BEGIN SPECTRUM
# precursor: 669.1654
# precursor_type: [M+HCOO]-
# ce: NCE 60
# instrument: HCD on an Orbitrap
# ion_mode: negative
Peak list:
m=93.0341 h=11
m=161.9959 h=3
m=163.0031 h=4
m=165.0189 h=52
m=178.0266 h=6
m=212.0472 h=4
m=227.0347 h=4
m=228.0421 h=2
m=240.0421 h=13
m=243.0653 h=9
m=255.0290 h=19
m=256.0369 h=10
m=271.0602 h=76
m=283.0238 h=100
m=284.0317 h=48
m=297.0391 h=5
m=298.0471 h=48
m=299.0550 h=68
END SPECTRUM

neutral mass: 624.1690
precursor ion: C29H33O18-
fragments: 299.0550 C16H11O6-; 298.0471 C16H10O6-; 271.0602 C15H11O5-; 178.0266 C9H6O4-; 93.0341 C6H5O-
formula: C28H32O16
rdbe: 13
class: Flavonoids / Flavonoid glycosides
np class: Shikimates and Phenylpropanoids > Flavonoids
groups: phenol, alcohol, methoxy, glycoside, benzene ring
smiles: COc1cc(O)c2c(=O)c(OC3OC(CO)C(O)C(O)C3O)c(-c3ccc(OC4OC(CO)C(O)C(O)C4O)cc3)oc2c1
name: Complanatuside
